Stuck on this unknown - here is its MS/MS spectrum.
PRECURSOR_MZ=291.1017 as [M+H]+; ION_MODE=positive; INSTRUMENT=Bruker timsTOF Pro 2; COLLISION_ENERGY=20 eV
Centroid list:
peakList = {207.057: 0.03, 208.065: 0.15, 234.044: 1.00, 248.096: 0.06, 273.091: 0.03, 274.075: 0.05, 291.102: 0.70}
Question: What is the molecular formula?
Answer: C14H15ClN4O
Question: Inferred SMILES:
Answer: C=CCNC(=O)Nc1nn(-c2ccc(Cl)cc2)cc1C
